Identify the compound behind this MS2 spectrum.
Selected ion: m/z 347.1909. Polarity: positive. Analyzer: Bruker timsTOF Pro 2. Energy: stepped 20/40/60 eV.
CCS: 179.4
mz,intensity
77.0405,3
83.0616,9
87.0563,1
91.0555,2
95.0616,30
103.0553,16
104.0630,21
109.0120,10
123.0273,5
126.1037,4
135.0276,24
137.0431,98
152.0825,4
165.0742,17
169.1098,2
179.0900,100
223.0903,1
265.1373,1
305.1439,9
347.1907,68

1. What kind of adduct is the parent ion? [M+H]+
2. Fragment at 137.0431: C8H9S+
3. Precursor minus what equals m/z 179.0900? C7H12N4O
4. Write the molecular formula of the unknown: C18H26N4OS
5. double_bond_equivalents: 8
6. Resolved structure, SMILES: CC(C)Sc1ccc(C(C)NC(=O)N(C)Cc2cnn(C)c2)cc1
7. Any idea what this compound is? 3-methyl-3-[(1-methyl-1H-pyrazol-4-yl)methyl]-1-{1-[4-(propan-2-ylsulfanyl)phenyl]ethyl}urea
